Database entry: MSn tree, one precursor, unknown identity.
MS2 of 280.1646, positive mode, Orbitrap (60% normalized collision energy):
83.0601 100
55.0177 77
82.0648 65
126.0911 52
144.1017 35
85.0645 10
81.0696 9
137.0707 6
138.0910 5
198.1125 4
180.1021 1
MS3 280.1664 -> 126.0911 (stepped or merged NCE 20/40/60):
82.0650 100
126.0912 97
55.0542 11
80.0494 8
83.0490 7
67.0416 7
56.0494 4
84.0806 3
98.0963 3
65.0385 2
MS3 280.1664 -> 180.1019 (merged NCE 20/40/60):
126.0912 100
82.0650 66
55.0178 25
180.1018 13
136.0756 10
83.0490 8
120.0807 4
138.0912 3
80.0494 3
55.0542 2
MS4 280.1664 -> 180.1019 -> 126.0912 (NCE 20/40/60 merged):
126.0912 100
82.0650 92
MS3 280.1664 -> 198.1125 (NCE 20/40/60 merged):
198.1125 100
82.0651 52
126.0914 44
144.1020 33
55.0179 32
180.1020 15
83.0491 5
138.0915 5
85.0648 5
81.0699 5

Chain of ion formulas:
C14H22N3O3+ -(C7H10N2O2)-> C7H12NO+
C14H22N3O3+ -(C4H8N2O)-> C10H14NO2+ -(C3H2O)-> C7H12NO+
C14H22N3O3+ -(C4H6N2)-> C10H16NO3+
1. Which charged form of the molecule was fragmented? [M+H]+
2. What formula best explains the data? C14H21N3O3
3. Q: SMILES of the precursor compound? Cc1cnn(CCC(=O)N2CCC(CC(=O)O)CC2)c1
